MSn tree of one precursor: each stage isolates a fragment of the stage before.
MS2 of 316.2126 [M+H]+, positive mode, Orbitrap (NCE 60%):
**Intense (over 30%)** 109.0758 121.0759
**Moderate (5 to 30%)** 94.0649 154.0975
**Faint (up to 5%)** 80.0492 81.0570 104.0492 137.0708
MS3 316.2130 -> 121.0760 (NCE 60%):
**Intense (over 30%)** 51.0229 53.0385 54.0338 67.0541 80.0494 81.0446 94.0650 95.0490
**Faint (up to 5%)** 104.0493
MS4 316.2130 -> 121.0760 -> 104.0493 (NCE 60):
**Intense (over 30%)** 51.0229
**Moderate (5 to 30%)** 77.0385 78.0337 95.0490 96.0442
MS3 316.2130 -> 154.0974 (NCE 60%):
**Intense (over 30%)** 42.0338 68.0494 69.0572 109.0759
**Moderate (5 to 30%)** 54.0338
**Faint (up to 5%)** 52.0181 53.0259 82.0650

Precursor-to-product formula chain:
C17H26N5O+ -(C10H17N3O)-> C7H9N2+ -(H3N)-> C7H6N+
C17H26N5O+ -(C10H14N2)-> C7H12N3O+
Question: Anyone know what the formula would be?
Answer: C17H25N5O
Question: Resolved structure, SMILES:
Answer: C1CCC(NC(=O)Cc2c(C)n[nH]c2C)c2c1cnn2C(C)C
